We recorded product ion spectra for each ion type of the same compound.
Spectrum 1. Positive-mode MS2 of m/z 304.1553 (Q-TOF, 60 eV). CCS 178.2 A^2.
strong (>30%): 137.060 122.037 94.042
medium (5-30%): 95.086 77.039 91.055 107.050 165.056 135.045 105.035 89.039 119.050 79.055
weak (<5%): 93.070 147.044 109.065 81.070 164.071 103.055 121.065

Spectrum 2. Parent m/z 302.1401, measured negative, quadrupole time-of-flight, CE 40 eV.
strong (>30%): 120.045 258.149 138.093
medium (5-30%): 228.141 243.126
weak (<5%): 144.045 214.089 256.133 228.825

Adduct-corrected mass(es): 303.1480 from 304.1553 as [M+H]+, 303.1474 from 302.1401 as [M-H]-.
- What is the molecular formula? C17H21NO4
- Interpreted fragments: from the [M-H]- precursor, 258.149 C16H20NO2-, 243.126 C15H17NO2-, 228.141 C15H18NO-, 138.093 C8H12NO-, 120.045 C7H6NO-
- Can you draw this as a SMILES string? COc1cc(CNC(=O)C2CC3CCC2C3)ccc1C(=O)O
